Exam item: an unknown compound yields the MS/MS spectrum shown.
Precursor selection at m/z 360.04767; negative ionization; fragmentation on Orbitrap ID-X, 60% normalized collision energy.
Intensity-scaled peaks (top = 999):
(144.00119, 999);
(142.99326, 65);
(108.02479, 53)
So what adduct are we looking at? [M-H]-. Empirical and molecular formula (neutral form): C15H17ClFNO4S. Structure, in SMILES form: CCOC(=O)C1=CCCCC1S(=O)(=O)Nc1ccc(F)cc1Cl. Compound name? ethyl 6-(N-(2-chloro-4-fluorophenyl)sulfamoyl)cyclohex-1-enecarboxylate.
